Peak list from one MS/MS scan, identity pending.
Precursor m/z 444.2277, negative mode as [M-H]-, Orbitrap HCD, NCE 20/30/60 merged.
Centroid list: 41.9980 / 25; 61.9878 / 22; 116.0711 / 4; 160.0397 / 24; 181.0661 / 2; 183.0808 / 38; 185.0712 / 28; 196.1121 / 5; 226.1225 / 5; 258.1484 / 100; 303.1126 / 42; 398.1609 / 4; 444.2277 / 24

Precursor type [M-H]-; M(neutral) = 444.2277 + 1.0073 = 445.2350 Da.
Accurate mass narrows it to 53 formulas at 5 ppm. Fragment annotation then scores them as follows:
C22H32ClN7O -1.6 ppm, 91%
C23H35F3NO2P -1.7 ppm, 83%
C17H29F2N9O3 -2.6 ppm, 100%
C27H31N3O3 -3.5 ppm, 99%
Fragment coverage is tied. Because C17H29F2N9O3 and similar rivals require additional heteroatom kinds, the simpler C27H31N3O3 is chosen (-3.5 ppm; RDBE 14).
Explaining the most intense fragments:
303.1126 C19H15N2O2-, loss of C8H15NO
258.1484 C16H20NO2-, loss of C11H10N2O
185.0712 C11H9N2O-, loss of C16H21NO2
183.0808 C13H11O-, loss of C14H19N3O2
41.9980 CNO-, loss of C26H30N2O2; cyanate
Substructure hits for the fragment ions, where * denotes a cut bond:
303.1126 *C(=O)c1ccccc1C(*)C(=O)NCCc1c[nH]c2ccccc12
258.1484 *C1c2ccccc2C(=O)N(CCOC)C12CCCC2
185.0712 *C(=O)NCCc1c[nH]c2ccccc12
All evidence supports C27H31N3O3 with the connectivity COCCN1C(=O)c2ccccc2C(C(=O)NCCc2c[nH]c3ccccc23)C12CCCC2.
